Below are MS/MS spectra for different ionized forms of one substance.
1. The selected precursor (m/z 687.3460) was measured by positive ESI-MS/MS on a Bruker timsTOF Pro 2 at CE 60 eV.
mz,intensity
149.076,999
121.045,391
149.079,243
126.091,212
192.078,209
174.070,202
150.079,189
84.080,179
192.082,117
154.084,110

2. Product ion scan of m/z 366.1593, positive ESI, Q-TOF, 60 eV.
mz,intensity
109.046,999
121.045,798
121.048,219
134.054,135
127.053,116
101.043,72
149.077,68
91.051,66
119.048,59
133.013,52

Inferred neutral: 343.1694 from 687.3460 as [2M+H]+; 343.1701 from 366.1593 as [M+Na]+
FORMULA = C19H22FN3O2
FRAGMENTS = from the [M+Na]+ precursor, 149.077 C10H10F+; 134.054 C9H7F+; 121.045 C8H6F+; 119.048 C6H8NaO+; 109.046 C7H6F+
SMILES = CC(=O)N1CCCC(c2nc(C3(c4ccc(F)cc4)CCC3)no2)C1
